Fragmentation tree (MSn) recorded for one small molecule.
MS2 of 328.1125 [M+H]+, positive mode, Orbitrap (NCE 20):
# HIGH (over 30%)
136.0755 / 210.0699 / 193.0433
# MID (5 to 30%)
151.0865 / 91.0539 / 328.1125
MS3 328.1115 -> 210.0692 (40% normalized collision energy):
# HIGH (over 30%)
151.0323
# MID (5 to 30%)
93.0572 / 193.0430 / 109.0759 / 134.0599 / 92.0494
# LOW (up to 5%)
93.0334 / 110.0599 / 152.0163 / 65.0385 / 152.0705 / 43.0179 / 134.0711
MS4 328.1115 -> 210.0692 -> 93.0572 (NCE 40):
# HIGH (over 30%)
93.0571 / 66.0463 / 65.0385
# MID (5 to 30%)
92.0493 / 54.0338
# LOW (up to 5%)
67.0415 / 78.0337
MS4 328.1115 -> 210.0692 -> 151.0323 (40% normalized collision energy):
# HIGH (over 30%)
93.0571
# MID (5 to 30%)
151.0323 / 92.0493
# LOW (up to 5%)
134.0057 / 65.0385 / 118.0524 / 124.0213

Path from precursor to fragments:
C17H18N3O2S+ -(C8H6O)-> C9H12N3OS+ -(C3H5N2OS)-> C6H7N+
C17H18N3O2S+ -(C8H6O)-> C9H12N3OS+ -(C2H5NO)-> C7H7N2S+
{"formula": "C17H17N3O2S", "smiles": "CC(=O)Nc1cccc(NC(=S)NC(=O)Cc2ccccc2)c1"}
